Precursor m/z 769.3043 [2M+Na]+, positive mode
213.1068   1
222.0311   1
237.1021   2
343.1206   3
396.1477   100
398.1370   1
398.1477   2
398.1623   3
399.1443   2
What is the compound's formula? C18H23N5O2S. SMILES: CCCn1c(O)nnc1SCC(=O)N(CCC#N)c1cc(C)cc(C)c1. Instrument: Bruker timsTOF Pro 2. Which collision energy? 60 eV. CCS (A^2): 280.7.
